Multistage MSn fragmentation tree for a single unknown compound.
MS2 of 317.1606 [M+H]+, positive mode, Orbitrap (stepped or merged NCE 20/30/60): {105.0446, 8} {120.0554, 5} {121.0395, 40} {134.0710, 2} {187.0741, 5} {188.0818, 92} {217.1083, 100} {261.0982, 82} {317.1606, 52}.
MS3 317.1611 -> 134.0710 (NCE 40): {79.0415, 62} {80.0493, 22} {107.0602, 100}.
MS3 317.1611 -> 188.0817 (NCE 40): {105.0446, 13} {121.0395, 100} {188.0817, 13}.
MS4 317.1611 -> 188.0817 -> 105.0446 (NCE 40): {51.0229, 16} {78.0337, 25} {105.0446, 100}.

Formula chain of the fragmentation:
C16H21N4O3+ -(C9H13NO3)-> C7H8N3+
C16H21N4O3+ -(C6H11NO2)-> C10H10N3O+ -(C4H5NO)-> C6H5N2+
{"formula": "C16H20N4O3", "smiles": "CC(C)(C)OC(=O)N1CC(Cc2nc(-c3ccncc3)no2)C1"}
